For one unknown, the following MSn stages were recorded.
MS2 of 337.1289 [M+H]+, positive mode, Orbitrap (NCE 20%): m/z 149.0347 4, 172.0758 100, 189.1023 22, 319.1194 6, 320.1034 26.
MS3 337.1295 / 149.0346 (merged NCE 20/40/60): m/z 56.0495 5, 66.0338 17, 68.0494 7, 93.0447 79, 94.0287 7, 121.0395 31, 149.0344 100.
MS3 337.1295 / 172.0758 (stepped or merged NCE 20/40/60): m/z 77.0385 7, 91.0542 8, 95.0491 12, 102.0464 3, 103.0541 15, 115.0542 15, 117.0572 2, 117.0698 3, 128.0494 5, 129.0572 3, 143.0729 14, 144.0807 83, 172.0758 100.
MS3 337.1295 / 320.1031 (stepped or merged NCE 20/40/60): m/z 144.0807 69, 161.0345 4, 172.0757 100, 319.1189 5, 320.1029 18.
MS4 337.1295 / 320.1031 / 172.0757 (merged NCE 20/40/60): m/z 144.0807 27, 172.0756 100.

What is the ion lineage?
C18H17N4O3+, minus C11H12N2O gives C7H5N2O2+
C18H17N4O3+, minus C7H7N3O2 gives C11H10NO+
C18H17N4O3+, minus H3N gives C18H14N3O3+, minus C7H4N2O2 gives C11H10NO+
FORMULA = C18H16N4O3
SMILES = Cn1c(=O)c(CNC(=O)c2cccnc2C(N)=O)cc2ccccc21
